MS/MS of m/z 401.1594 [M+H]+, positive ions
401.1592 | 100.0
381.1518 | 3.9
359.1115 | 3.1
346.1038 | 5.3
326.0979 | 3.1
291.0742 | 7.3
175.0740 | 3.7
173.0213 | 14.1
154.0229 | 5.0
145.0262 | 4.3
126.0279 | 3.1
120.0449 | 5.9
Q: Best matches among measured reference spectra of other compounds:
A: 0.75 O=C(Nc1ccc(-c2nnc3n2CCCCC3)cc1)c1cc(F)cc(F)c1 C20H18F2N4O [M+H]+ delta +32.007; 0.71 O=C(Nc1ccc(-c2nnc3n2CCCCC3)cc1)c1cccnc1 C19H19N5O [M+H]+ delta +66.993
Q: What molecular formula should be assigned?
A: C21H19F3N4O
Q: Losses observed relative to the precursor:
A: FH (hydrogen fluoride) to 381.1518
Q: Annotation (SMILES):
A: O=C(Nc1ccc(-c2nnc3n2CCCCC3)cc1)c1ccc(C(F)(F)F)cc1
Q: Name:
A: N-(4-{5H,6H,7H,8H,9H-[1,2,4]triazolo[4,3-a]azepin-3-yl}phenyl)-4-(trifluoromethyl)benzamide
Q: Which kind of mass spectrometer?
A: Bruker timsTOF Pro 2
Q: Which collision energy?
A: stepped 20/40/60 eV
Q: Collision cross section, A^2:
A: 204.3
